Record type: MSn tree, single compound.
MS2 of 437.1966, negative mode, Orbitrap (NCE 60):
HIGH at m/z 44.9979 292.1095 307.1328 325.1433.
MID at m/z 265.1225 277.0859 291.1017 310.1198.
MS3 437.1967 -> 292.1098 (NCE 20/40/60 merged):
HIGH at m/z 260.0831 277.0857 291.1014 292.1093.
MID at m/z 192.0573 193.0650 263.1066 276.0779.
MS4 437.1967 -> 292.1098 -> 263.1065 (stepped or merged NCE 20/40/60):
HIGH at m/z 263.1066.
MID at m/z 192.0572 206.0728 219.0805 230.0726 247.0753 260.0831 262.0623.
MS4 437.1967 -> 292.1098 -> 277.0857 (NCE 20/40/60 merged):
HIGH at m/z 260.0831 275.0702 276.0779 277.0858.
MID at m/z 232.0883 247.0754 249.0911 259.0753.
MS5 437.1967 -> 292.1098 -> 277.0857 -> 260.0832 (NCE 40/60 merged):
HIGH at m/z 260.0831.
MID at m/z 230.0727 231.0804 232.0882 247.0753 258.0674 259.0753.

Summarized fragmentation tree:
C23H30FO7- -(C4H14FO4)-> C19H16O3- -(CHO)-> C18H15O2-
C23H30FO7- -(C4H14FO4)-> C19H16O3- -(CH3)-> C18H13O3- -(HO)-> C18H12O2-
Q: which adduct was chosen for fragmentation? [M+HCOO]-. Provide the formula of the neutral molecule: C22H29FO5. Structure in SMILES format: C1C(O)C2(F)C(CCC3=CC(=O)C=CC32C)C2CC(C)C(O)(C(=O)CO)C12C.
